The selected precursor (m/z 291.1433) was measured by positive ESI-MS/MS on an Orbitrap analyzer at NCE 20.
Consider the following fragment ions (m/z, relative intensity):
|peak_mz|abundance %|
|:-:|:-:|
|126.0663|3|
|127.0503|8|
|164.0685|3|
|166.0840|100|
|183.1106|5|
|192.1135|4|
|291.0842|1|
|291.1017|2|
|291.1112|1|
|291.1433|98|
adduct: [M+H]+
formula: C12H17F3N4O
smiles: Cc1ncc(C(=O)NC2CCN(CC(F)(F)F)CC2)[nH]1
